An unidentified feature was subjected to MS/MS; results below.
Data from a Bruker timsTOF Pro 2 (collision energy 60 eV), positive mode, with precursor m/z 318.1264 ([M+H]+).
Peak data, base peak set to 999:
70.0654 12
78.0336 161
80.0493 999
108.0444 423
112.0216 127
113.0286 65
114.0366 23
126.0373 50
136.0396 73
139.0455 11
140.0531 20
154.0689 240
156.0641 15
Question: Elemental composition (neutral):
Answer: C16H19N3O2S
Question: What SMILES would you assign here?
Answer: Cc1csc(C2CCCN(C(=O)Cn3ccccc3=O)C2)n1
Question: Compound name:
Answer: 1-{2-[3-(4-methyl-1,3-thiazol-2-yl)piperidin-1-yl]-2-oxoethyl}-1,2-dihydropyridin-2-one
